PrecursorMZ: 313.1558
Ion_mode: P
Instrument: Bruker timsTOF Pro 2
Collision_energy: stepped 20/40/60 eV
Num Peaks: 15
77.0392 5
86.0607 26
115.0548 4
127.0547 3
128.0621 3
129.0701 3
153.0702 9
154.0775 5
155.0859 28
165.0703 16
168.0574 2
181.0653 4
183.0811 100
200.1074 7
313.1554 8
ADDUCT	[M+H]+
PRECURSOR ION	C18H21N2O3+
FRAGMENTS	183.0811 C13H11O+, 165.0703 C13H9+, 155.0859 C12H11+, 153.0702 C12H9+, 86.0607 C4H8NO+
DIAGNOSTIC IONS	77.0392 = phenyl
FORMULA	C18H20N2O3
RDBE	10
SMILES	O=C(NCc1ccccc1Oc1ccccc1)C1COCCN1
